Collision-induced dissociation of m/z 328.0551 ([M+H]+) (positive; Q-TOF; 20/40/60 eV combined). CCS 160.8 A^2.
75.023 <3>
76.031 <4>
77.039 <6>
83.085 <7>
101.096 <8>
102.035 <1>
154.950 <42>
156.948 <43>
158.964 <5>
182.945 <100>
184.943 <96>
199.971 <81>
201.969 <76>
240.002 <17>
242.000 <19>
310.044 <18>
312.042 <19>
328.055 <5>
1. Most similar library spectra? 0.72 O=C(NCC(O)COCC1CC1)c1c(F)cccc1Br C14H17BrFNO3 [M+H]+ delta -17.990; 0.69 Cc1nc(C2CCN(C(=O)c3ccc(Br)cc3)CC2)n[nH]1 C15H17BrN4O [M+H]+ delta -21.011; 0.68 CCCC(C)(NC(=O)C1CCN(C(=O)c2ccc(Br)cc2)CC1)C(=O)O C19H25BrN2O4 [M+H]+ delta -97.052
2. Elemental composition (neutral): C14H18BrNO3
3. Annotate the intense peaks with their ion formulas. 199.971 C7H7BrNO+; 182.945 C7H4BrO+; 154.950 C6H4Br+
4. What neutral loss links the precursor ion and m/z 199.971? C7H12O2
5. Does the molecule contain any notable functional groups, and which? carboxylic acid, amide, benzene ring, aryl bromide
6. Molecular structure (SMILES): CC(C)(NC(=O)c1ccccc1Br)C(C)(C)C(=O)O
7. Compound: 3-[(2-bromophenyl)formamido]-2,2,3-trimethylbutanoic acid
